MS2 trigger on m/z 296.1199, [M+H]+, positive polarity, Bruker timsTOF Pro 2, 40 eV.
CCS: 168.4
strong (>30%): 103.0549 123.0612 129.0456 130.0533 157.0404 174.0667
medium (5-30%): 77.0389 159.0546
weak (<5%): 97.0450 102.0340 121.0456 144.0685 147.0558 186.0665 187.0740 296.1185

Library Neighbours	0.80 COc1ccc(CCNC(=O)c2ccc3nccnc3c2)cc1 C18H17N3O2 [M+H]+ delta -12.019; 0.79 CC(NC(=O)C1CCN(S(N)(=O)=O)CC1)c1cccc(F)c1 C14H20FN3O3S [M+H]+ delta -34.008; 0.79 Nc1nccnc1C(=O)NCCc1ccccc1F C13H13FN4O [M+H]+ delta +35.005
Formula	C17H14FN3O
Fragments	174.0667 C9H8N3O+; 159.0546 C9H7N2O+; 157.0404 C9H5N2O+; 123.0612 C8H8F+; 77.0389 C6H5+
Smiles	O=C(NCCc1ccc(F)cc1)c1ccc2nccnc2c1
